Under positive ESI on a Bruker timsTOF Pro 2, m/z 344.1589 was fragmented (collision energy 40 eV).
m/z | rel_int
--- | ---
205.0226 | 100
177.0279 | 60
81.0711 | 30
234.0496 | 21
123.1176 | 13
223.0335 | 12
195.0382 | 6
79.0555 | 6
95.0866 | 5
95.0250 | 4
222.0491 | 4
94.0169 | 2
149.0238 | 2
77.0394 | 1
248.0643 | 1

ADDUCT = [M+H]+
FORMULA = C16H20F3N3O2
FRAGMENTS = 234.0496 C8H7F3N3O2+, 205.0226 C7H4F3N2O2+, 177.0279 C6H4F3N2O+, 123.1176 C9H15+, 81.0711 C6H9+
GROUPS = amide; trifluoromethyl
SMILES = CC(C)C1N(C(=O)c2ccc(OCC(F)(F)F)nn2)CC12CCC2
